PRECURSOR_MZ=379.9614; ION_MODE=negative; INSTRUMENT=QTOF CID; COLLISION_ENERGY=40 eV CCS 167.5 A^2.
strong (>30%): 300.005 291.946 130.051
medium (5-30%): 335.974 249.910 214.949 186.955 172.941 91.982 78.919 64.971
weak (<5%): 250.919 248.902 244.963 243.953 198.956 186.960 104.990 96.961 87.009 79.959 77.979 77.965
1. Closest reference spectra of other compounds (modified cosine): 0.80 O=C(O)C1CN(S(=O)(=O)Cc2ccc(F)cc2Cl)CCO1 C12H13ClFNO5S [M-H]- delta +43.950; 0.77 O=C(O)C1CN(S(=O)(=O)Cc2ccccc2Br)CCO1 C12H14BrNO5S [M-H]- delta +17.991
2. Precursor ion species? [M-H]-
3. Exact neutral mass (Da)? 380.9682
4. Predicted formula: C12H13BrFNO5S
5. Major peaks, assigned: 291.946 C9H8BrFNO2S-, 130.051 C5H8NO3-, 91.982 CH2NO2S-
6. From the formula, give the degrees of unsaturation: 6
7. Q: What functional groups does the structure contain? carboxylic acid; sulfonamide; benzene ring; morpholine; aryl fluoride; aryl bromide
8. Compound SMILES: O=C(O)C1CN(S(=O)(=O)Cc2ccc(Br)c(F)c2)CCO1
